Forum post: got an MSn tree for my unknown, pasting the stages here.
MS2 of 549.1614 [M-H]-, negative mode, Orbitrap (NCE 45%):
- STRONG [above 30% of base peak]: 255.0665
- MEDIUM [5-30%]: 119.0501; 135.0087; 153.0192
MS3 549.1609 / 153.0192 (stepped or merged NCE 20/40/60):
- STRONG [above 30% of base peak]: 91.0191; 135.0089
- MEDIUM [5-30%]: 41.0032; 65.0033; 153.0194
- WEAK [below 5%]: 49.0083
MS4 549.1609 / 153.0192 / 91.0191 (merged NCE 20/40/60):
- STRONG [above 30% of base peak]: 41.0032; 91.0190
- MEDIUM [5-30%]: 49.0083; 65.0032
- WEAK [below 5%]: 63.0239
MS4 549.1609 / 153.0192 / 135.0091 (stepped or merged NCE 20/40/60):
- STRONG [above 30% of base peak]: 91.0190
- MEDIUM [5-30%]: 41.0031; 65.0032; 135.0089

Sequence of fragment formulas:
C26H29O13-, minus C19H24O9 gives C7H5O4-, minus CH2O3 gives C6H3O-
C26H29O13-, minus C19H24O9 gives C7H5O4-, minus H2O gives C7H3O3-
Formula: C26H30O13
Smiles: O=C1CC(c2ccc(OC3OC(CO)C(O)C(O)C3OC3OCC(O)(CO)C3O)cc2)Oc2cc(O)ccc21
Name: Liquiritin apioside
Reported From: Glycyrrhiza uralensis, Glycyrrhiza glabra, Glycyrrhiza inflata, Glycyrrhiza aspera
